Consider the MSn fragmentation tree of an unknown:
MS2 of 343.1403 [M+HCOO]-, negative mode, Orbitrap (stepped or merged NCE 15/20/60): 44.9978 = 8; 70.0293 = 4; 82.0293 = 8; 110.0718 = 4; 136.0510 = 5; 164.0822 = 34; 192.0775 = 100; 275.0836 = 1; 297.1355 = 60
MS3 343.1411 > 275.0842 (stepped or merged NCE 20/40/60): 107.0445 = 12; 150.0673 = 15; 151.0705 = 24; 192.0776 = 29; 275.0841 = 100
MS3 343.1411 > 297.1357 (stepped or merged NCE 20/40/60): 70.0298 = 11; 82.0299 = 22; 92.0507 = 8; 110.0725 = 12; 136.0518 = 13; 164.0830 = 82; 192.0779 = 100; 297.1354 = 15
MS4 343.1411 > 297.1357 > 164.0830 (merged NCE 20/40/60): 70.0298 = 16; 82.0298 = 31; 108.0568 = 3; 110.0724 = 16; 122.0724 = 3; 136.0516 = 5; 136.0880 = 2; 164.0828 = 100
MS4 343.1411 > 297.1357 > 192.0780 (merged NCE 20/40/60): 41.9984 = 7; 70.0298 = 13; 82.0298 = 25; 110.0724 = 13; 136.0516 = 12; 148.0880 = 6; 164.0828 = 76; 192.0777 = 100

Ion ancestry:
C17H19N4O4- -(CH2O2)-> C16H17N4O2- -(C8H7NO)-> C8H10N3O-
C17H19N4O4- -(CH2O2)-> C16H17N4O2- -(C7H7N)-> C9H10N3O2-
Question: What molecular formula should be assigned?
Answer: C16H18N4O2
Question: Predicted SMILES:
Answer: Cc1n[nH]c(C)c1NC(=O)C1CC(=O)N(c2ccccc2)C1
